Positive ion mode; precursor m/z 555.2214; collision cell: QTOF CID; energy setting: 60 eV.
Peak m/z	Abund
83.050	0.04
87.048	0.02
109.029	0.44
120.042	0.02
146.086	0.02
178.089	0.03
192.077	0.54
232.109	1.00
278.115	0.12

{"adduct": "[2M+H]+", "neutral_mass": "277.1063", "formula": "C13H15N3O4", "groups": "carboxylic acid; amide; furan; pyrazole", "smiles": "Cc1cc(C(=O)Nc2cnn(C(C)(C)C(=O)O)c2)co1"}
